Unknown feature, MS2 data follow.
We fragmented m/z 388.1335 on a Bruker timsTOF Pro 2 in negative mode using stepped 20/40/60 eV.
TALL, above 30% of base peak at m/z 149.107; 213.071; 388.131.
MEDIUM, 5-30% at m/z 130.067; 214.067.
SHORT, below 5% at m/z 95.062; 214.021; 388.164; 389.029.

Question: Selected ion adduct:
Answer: [M-H]-
Question: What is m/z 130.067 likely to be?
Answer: C9H8N-
Question: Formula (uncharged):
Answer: C19H23N3O4S
Question: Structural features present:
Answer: carboxylic acid, sulfonamide, benzene ring, imidazole
Question: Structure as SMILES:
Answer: CCc1nc(S(=O)(=O)N2Cc3ccccc3CC2C(=O)O)cn1CC1CC1
